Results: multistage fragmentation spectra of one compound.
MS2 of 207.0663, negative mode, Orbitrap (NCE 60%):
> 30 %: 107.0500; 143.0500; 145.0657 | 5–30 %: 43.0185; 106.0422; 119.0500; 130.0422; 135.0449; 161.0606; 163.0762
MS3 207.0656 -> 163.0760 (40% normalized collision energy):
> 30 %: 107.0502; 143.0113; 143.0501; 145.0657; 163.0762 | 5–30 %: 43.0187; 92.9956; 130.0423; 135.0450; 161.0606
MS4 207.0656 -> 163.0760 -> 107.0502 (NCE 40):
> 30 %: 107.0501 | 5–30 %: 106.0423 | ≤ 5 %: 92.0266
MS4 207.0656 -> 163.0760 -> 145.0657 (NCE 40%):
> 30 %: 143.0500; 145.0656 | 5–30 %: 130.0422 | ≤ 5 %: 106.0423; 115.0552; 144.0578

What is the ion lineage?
C11H11O4- -(CO2)-> C10H11O2- -(C3H4O)-> C7H7O-
C11H11O4- -(CO2)-> C10H11O2- -(H2O)-> C10H9O-
What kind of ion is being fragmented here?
[M-H]-
Which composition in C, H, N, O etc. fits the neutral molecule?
C11H12O4
Proposed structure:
O=C(O)c1ccc2c(c1O)CCCC2O
